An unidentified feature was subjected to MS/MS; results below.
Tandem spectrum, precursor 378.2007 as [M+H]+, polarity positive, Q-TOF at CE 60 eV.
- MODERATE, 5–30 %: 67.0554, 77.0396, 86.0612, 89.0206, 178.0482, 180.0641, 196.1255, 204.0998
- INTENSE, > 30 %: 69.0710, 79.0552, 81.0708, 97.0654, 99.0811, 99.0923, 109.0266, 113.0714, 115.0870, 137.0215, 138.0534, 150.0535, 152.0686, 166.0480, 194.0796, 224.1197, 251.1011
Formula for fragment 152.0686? C6H9F3N+. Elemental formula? C17H26F3N3O3. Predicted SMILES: CN1CCN(C(=O)C2CN(CC3CCOCC3)CC2C(F)(F)F)CC1=O.
